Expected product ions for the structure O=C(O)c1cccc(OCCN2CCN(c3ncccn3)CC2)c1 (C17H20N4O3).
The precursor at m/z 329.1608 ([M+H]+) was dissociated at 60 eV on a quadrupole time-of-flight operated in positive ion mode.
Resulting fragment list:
Mass = 77.039, 78.035, 79.030, 80.050, 81.045, 91.055, 95.061, 96.056, 103.055, 106.041, 108.056, 120.056, 121.029, 122.072, 133.064, 148.087
Abund = 7, 12, 43, 32, 10, 11, 37, 33, 5, 5, 7, 12, 4, 100, 12, 26
